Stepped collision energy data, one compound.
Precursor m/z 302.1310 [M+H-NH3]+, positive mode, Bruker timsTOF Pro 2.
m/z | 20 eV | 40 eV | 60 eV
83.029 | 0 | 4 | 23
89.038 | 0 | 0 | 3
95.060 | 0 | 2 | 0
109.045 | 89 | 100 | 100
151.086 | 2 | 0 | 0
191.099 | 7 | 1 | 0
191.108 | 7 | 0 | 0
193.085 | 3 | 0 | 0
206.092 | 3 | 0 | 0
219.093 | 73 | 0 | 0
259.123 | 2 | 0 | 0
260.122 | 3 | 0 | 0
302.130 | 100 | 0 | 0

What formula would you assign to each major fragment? 219.093 C12H15N2S+. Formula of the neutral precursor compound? C16H22N4OS. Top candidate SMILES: c12nc(CNCC3CCOC3c3ccnn3C)sc1CCC2.
